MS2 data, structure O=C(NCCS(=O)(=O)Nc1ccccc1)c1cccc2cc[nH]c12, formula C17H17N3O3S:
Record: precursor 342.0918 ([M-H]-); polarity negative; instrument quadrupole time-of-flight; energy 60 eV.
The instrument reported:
- BIG PEAKS, >30%: 92.051
- MID-SIZE PEAKS, 5-30%: 91.044, 114.035, 116.051, 141.046
- SMALL PEAKS, <5%: 159.057
CCS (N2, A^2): 176.4
